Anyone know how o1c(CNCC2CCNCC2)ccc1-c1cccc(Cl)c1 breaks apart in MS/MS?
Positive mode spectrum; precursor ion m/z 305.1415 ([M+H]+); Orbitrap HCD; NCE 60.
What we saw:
x=127.0539 rel=3 label=C10H7+,
x=128.0616 rel=46 label=C10H8+,
x=138.9940 rel=7,
x=145.0643 rel=13 label=C10H9O+,
x=155.0599 rel=12,
x=163.0305 rel=7 label=C10H8Cl+,
x=191.0254 rel=100 label=C11H8ClO+
